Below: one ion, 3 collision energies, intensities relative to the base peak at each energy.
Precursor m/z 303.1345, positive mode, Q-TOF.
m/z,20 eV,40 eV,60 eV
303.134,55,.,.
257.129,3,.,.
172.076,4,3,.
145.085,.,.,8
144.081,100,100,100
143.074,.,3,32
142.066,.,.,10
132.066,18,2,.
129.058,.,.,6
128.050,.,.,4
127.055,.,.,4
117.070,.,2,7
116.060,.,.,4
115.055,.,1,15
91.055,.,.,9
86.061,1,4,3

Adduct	[M+H]+
Fragments	144.081 C10H10N+, 143.074 C10H9N+, 132.066 C5H10NO3+, 115.055 C9H7+
Formula	C16H18N2O4
Name	4-[2-(4-methyl-1H-indol-3-yl)acetyl]morpholine-2-carboxylic acid
Smiles	Cc1cccc2[nH]cc(CC(=O)N3CCOC(C(=O)O)C3)c12
